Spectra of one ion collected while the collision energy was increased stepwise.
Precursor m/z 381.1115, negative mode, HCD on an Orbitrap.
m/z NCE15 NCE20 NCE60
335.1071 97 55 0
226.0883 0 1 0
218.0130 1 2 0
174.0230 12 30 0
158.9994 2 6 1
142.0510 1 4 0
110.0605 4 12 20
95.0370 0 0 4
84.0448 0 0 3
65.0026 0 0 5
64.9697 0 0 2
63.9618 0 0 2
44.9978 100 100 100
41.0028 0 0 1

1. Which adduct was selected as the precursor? [M+HCOO]-
2. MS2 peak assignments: 335.1071 C16H19N2O4S-; 174.0230 C6H8NO3S-; 110.0605 C6H8NO-
3. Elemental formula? C16H20N2O4S
4. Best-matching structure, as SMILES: CN(C)S(=O)(=O)c1ccc(C(=O)NCCCc2ccccc2)o1
